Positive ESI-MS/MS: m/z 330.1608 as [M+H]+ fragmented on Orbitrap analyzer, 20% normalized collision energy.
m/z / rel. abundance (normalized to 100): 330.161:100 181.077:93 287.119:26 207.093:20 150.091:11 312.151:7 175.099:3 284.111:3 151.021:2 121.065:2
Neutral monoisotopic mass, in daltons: 329.1540. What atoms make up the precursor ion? C18H21FN3O2+. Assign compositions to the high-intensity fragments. 312.151 C18H19FN3O+, 287.119 C16H16FN2O2+, 207.093 C11H12FN2O+, 181.077 C9H10FN2O+, 150.091 C9H12NO+. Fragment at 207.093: C11H12FN2O+. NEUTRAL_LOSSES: H2O (water) to 312.151. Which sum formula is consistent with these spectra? C18H20FN3O2. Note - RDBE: 10. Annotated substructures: amide, methoxy, aniline nitrogen, benzene ring, pyridine, piperazine, aryl fluoride. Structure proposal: COc1ccccc1N1CCN(C(=O)c2ccc(F)c(C)n2)CC1.
